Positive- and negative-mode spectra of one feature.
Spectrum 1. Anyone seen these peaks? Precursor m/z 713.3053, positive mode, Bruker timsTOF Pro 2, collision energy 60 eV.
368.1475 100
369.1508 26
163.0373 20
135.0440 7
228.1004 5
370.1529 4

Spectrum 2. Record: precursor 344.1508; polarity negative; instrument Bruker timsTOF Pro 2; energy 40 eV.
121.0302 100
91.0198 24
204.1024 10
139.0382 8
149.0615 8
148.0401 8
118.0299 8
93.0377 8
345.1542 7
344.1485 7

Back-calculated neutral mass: 345.1580 from 713.3053 as [2M+Na]+; 345.1581 from 344.1508 as [M-H]-.
1. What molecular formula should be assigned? C19H23NO5
2. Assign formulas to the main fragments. from the [M-H]- precursor, 204.1024 C12H14NO2-, 149.0615 C9H9O2-, 148.0401 C8H6NO2-, 121.0302 C7H5O2-, 91.0198 C6H3O-
3. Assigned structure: O=C(O)C1CCC(C(=O)N(Cc2ccc3c(c2)OCO3)CC2CC2)C1
